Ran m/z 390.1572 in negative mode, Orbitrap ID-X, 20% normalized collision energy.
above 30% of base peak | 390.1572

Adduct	[M-H]-
Formula	C21H21N5O3
